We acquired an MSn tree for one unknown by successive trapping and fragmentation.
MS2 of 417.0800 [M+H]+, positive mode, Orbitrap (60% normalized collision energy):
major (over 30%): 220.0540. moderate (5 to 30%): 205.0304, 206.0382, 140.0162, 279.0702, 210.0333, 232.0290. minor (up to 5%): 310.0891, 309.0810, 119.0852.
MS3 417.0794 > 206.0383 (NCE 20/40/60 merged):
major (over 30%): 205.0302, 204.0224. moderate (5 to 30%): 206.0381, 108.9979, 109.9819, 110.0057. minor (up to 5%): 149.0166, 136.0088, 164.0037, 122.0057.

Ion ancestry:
C17H17N6O3S2+ -(C8H9N3O2S)-> C9H8N3OS+
formula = C17H16N6O3S2
class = Organic nitrogen compounds > Organonitrogen compounds > Amines
smiles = s1ccc2c1C(=O)N(C)c1cnc(Nc3ccc(S(N)(=O)=O)cc3)nc1N2C
name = XMU-MP-1
